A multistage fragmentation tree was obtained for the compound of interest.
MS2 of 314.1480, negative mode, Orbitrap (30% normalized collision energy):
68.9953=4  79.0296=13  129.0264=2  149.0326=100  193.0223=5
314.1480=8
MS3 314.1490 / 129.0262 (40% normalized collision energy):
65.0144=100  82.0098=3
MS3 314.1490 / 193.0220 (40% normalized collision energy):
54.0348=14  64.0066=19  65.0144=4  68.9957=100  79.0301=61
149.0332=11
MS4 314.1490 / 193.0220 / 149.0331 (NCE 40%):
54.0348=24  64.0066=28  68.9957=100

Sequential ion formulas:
C15H19F3N3O-, minus C10H16FNO gives C5H3F2N2-
{"adduct": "[M-H]-", "formula": "C15H20F3N3O", "smiles": "CC(NC(=O)c1cc(C(F)(F)F)nn1C)C1CC2CCC1C2"}
